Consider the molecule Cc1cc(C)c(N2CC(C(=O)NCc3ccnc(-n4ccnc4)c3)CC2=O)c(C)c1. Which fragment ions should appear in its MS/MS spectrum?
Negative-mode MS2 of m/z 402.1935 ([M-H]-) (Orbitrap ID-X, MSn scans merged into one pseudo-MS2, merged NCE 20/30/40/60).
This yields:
67.0301(30); 93.0458(12); 144.0566(33); 158.0723(11); 199.0625(11); 227.0575(15); 237.0780(18); 255.0887(100)
